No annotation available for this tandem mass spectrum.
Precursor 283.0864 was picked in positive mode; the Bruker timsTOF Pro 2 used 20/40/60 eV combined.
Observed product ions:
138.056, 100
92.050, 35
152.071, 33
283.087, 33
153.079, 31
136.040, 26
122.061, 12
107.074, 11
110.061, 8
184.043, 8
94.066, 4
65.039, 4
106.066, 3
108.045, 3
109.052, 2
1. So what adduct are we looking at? [M+H]+
2. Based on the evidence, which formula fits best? C11H14N4O3S
3. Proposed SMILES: COc1ccnc(CSc2n[nH]c(=O)n2C)c1OC
